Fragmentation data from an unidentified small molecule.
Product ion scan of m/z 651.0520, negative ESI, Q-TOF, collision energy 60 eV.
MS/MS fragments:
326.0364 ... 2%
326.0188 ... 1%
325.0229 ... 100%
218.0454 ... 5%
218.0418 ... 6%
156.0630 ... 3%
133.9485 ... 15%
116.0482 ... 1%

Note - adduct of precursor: [2M-H]-. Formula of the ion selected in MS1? C22H25Cl2F4N4O6S2-. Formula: C11H13ClF2N2O3S. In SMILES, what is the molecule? O=C(NCC1(O)CCC(F)(F)CC1)c1snc(O)c1Cl.
